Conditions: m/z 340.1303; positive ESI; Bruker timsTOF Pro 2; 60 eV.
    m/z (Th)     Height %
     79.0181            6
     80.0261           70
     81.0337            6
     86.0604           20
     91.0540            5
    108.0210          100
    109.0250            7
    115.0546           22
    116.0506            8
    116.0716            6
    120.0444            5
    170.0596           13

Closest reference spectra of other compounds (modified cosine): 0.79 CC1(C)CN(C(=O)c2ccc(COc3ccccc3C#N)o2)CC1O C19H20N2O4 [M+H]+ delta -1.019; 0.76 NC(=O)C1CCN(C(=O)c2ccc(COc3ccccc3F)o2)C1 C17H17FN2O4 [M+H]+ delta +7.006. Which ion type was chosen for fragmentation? [M+H]+. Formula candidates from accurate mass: C11H17N9O2S (+1.3 ppm), C18H17N3O4 (+3.3 ppm), C18H17F4NO (-4.7 ppm); 59 CHNOPSFCl formulas within 10 ppm. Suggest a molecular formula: C18H17N3O4. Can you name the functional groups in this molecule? amide, nitrile, benzene ring, furan. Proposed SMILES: O(Cc1ccc(C(=O)N2CC(C(=O)NC)C2)o1)c1ccccc1C#N.
